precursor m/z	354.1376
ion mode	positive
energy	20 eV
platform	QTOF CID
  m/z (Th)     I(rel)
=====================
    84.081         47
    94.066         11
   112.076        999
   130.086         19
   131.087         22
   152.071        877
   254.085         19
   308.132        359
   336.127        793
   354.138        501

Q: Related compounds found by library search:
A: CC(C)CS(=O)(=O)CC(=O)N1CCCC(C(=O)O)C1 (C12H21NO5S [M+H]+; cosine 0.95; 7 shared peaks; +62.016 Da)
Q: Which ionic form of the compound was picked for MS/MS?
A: [M+H]+
Q: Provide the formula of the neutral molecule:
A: C17H23NO5S
Q: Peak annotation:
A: 336.127 C17H22NO4S+, 308.132 C16H22NO3S+, 152.071 C8H10NO2+, 112.076 C6H10NO+, 84.081 C5H10N+
Q: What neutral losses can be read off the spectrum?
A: H2O (water) to 336.127, CH2O2 (formic acid (or H2O + CO)) to 308.132
Q: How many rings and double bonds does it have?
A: 7
Q: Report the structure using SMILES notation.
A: O=C(O)C1CCCN(C(=O)CS(=O)(=O)CCCc2ccccc2)C1
